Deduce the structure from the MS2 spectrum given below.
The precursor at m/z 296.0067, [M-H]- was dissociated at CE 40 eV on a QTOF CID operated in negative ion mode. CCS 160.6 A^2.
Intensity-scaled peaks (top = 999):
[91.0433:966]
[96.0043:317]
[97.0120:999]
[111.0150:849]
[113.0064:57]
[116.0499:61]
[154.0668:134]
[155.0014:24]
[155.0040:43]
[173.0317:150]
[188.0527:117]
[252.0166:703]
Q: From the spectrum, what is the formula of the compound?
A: C12H11NO4S2
Q: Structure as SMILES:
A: Cc1ccc(S(=O)(=O)Nc2ccccc2C(=O)O)s1
